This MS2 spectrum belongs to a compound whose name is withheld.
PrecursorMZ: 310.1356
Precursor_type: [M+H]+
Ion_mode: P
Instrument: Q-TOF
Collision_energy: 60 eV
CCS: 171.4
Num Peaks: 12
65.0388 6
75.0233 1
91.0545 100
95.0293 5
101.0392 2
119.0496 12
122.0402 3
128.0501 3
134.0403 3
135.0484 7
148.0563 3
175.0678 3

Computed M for [M+H]+: 310.1356 - 1.0073 = 309.1283
Mass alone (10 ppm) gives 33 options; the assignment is C18H16FN3O, error +1.9 ppm, RDBE 12.
Diagnostic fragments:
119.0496 C8H7O+, loss of C10H10FN3
95.0293 C6H4F+, loss of C12H13N3O
91.0545 C7H7+, loss of C11H10FN3O
Explained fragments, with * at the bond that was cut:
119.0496 *C(=O)c1ccccc1C
95.0293 *c1ccccc1F
91.0545 *c1ccccc1C
The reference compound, c1(CNC(=O)c2ccccc2C)ccn(-c2ccccc2F)n1, has the formula C18H16FN3O.
